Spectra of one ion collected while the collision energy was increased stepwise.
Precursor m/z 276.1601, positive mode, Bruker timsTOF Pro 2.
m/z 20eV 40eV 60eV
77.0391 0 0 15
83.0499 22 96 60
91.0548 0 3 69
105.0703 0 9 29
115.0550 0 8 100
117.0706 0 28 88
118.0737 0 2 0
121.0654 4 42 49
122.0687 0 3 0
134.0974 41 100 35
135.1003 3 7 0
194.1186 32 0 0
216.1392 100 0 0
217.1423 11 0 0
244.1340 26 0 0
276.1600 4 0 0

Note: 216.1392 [C14H18NO+] is the top peak at low CE, replaced by 115.0550 [C9H7+] once the energy is high.
Q: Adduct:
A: [M+H]+
Q: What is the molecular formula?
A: C16H21NO3
Q: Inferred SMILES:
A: COC(=O)C(C)(CNC(=O)C1CC1C)c1ccccc1
